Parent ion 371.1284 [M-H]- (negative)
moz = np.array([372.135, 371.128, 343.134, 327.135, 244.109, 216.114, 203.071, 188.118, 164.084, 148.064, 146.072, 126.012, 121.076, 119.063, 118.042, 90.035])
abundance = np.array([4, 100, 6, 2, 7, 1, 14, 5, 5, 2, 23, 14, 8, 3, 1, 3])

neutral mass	372.1353
candidate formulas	C19H21ClN4O2 (+1.0 ppm), C10H22F5N4O3P (+1.9 ppm), C10H25N6O5PS (+3.2 ppm); 106 CHNOPSFCl formulas within 10 ppm
formula	C19H21ClN4O2
fragments	146.072 C8H8N3-; 126.012 C6H5ClN-; 121.076 C7H9N2-
groups	amide, lactam, benzene ring, pyrazole, aryl chloride
smiles	O=C(NC1CCCN(c2ccccc2Cl)C1=O)c1[nH]nc2c1CCCC2
instrument	Bruker timsTOF Pro 2
collision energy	stepped 20/40/60 eV
ccs	203.1
